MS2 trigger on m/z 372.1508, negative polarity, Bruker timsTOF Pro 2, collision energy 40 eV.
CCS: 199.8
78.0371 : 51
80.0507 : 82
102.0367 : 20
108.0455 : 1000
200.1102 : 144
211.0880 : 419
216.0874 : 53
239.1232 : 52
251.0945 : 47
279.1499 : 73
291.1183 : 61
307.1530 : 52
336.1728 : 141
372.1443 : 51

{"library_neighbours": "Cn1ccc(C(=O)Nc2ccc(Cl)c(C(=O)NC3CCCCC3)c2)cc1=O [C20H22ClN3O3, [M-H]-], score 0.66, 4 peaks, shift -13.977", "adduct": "[M-H]-", "formula": "C20H24ClN3O2", "fragments": "336.1728 C20H22N3O2-; 251.0945 C13H16ClN2O-; 211.0880 C13H11N2O-; 200.1102 C13H14NO-; 108.0455 C6H6NO-; 80.0507 C5H6N-; 78.0371 C5H4N-", "smiles": "CC1CCCCN1C(=O)c1ccc(NCc2ccn(C)c(=O)c2)cc1Cl"}
